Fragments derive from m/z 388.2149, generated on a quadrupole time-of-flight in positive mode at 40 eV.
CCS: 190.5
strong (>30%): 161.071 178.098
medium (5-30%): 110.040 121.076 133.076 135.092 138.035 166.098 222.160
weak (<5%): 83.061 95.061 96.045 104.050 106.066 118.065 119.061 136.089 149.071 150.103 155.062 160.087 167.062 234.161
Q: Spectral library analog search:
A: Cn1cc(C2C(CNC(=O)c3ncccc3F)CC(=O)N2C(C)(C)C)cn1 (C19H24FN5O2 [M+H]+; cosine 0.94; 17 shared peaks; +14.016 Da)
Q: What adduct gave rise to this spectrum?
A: [M+H]+
Q: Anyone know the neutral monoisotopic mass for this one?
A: 387.2071
Q: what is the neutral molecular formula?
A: C20H26FN5O2
Q: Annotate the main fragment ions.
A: 222.160 C12H20N3O+, 178.098 C9H12N3O+, 166.098 C8H12N3O+, 161.071 C9H9N2O+, 138.035 C7H5FNO+, 133.076 C8H9N2+, 121.076 C7H9N2+, 110.040 C6H5FN+
Q: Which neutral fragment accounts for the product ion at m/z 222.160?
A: C8H7FN2O
Q: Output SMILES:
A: c1cc(F)cnc1CC(=O)NCC1CC(=O)N(C(C)(C)C)C1c1cnn(C)c1
